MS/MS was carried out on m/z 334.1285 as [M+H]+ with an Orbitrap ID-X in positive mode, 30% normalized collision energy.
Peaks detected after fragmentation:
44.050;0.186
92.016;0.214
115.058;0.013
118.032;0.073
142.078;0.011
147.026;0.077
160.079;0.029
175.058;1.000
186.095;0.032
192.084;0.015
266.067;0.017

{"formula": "C18H23NOS2", "smiles": "CC(Cc1csc2ccccc12)NC(=O)CSC1CCCC1"}
